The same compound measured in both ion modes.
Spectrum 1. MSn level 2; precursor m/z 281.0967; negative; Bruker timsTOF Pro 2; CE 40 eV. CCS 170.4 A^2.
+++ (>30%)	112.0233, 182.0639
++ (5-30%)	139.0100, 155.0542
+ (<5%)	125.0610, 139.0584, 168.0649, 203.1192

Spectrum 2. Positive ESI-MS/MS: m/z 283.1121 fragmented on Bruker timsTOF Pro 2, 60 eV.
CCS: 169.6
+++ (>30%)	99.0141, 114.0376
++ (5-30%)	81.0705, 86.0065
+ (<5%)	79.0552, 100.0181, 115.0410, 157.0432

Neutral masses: 282.1040 from 281.0967 as [M-H]-, 282.1048 from 283.1121 as [M+H]+.
- Which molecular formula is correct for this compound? C13H18N2O3S
- Exercise: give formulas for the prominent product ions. from the [M+H]+ precursor, 157.0432 C6H9N2OS+; 114.0376 C5H8NS+; 99.0141 C4H5NS+; 86.0065 C3H4NS+; 81.0705 C6H9+
- Propose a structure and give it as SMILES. CCc1ncc(C(=O)NC2(C(=O)O)CCCCC2)s1
